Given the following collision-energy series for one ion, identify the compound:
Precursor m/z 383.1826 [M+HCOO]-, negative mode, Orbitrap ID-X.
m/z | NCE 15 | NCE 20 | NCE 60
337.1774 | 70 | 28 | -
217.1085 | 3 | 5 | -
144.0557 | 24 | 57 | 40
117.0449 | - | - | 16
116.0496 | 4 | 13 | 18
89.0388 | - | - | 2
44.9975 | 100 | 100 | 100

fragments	337.1774 C18H21N6O-; 144.0557 C8H6N3-; 117.0449 C7H5N2-
formula	C18H22N6O
smiles	c1cccc(-c2cn(CCNC(=O)c3cnn(C(C)C)c3C)nn2)c1
